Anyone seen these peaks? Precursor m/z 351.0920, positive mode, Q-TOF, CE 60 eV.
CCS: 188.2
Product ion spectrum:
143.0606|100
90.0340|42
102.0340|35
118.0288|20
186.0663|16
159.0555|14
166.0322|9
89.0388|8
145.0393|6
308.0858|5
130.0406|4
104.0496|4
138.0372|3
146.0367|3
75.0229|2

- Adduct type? [M+H]+
- Give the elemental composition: C18H14N4O2S
- Resolved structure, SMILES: Cc1nc(Oc2ccc(-c3nnco3)cc2)c2c3c(sc2n1)CCC3
